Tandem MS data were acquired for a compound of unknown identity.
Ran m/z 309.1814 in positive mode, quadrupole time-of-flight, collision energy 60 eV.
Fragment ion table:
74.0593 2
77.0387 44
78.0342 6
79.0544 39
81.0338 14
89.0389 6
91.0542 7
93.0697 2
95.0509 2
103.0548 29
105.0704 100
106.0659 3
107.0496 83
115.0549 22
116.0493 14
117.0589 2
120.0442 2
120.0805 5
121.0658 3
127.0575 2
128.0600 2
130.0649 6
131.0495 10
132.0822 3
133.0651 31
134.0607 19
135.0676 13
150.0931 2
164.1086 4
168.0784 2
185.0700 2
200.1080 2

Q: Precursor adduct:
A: [M+H]+
Q: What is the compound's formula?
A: C16H24N2O4
Q: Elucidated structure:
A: CCOc1ccc(C2CC2NC(=O)NC(CO)COC)cc1
